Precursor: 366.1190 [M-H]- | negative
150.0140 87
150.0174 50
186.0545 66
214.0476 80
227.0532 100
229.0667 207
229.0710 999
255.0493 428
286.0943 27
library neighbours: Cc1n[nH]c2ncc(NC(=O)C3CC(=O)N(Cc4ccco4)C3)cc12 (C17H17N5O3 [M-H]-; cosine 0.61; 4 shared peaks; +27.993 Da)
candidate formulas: C16H16F3N5O2 (+1.8 ppm), C17H25Cl2F2NO (-5.0 ppm), C12H23FN5O3PS (+5.3 ppm); 90 CHNOPSFCl formulas within 10 ppm
formula: C16H16F3N5O2
smiles: c1ccc(CN(C)C(=O)Cc2c(C)nc3nc(C(F)(F)F)nn3c2C)o1
instrument: Bruker timsTOF Pro 2
collision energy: 40 eV
ccs: 176.7
